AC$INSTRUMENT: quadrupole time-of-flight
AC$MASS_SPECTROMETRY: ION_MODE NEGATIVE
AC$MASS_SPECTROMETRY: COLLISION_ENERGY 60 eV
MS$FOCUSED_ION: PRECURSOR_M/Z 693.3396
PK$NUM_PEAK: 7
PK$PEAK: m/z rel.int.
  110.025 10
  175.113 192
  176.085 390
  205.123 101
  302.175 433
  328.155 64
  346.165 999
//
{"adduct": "[2M-H]-", "formula": "C19H25NO5", "smiles": "C1(CNC(=O)C2CC2C(=O)O)(c2ccc(OCC)cc2)CCOCC1", "name": "2-({[4-(4-ethoxyphenyl)oxan-4-yl]methyl}carbamoyl)cyclopropane-1-carboxylic acid"}
